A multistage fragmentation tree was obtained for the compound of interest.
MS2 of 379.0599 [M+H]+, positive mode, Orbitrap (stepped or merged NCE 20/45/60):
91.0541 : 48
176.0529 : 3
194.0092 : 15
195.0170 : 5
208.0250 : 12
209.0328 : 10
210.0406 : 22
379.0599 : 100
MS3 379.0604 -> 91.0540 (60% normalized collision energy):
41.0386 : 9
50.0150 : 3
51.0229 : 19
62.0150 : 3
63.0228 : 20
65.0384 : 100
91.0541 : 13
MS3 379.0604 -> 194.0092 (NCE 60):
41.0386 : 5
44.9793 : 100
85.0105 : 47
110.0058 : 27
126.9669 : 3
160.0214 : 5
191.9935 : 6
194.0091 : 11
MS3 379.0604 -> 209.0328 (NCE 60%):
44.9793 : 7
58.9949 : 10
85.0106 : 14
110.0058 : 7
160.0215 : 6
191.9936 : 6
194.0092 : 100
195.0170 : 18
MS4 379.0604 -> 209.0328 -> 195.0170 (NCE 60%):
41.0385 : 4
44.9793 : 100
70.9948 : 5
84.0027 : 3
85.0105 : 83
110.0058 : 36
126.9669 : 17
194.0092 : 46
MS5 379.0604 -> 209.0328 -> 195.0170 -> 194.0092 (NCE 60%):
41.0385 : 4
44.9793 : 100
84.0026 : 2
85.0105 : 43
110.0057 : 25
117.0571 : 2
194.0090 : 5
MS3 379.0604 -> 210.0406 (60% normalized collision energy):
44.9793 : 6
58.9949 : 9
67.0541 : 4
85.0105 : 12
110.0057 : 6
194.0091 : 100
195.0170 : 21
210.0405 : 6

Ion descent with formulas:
C17H19N2O2S3+ -(C10H12N2O2S3)-> C7H7+
C17H19N2O2S3+ -(C8H11NO2S)-> C9H8NS2+
C17H19N2O2S3+ -(C7H8NO2S)-> C10H11NS2+ -(CH2)-> C9H9NS2+ -(H)-> C9H8NS2+
C17H19N2O2S3+ -(C7H7NO2S)-> C10H12NS2+
Formula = C17H18N2O2S3
Smiles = CC(C)c1csc(-c2csc(S(=O)(=O)NCc3ccccc3)c2)n1
Name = N-BENZYL-4-[4-(PROPAN-2-YL)-1,3-THIAZOL-2-YL]THIOPHENE-2-SULFONAMIDE
